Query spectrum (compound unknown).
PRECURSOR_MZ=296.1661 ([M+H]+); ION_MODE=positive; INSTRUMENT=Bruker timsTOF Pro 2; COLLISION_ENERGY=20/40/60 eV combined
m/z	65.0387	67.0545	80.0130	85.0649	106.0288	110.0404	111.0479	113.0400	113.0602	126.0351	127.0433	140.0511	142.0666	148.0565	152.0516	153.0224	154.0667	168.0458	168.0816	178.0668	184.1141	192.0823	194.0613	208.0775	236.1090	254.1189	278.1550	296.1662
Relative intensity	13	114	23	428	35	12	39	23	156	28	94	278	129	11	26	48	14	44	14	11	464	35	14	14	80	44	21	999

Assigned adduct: [M+H]+. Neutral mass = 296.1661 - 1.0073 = 295.1588 Da.
Neutral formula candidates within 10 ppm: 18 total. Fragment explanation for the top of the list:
C16H22FNO3 +1.5 ppm, 99%
C12H21N7S +3.1 ppm, 74%
C10H23FN5O2P +5.0 ppm, 78%
C19H21NO2 +5.4 ppm, 97%
C9H19F2N7O2 +6.8 ppm, 79%
C19H21NO2 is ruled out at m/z 111.0479, a fragment that C16H22FNO3 explains as C6H6FN+.
Since C16H22FNO3 explains more fragment intensity than any rival, it was chosen (+1.5 ppm, RDBE 6).
Working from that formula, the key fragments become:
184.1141 C10H15FNO+, loss of C6H8O2
142.0666 C7H9FNO+, loss of C9H14O2
140.0511 C7H7FNO+, loss of C9H16O2
113.0602 C6H9O2+, loss of C10H14FNO
85.0649 C5H9O+, loss of C11H14FNO2
Which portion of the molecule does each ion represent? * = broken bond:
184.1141 *N(c1ccc(OC)c(F)c1)C(C)C
142.0666 *N(*)c1ccc(OC)c(F)c1
140.0511 *N(*)c1ccc(OC)c(F)c1
113.0602 *C(=O)C1CCOCC1
Everything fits N-(3-fluoro-4-methoxyphenyl)-N-(propan-2-yl)oxane-4-carboxamide, C16H22FNO3, SMILES COc1ccc(N(C(=O)C2CCOCC2)C(C)C)cc1F.
